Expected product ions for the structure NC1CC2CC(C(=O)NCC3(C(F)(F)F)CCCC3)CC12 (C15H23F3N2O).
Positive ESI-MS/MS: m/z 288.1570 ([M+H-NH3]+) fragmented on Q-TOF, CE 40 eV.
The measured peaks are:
m/z	relative abundance
91.0547	21
93.0707	16
95.0862	18
109.0457	24
111.0611	69
131.0673	100
151.0736	13
288.1574	8
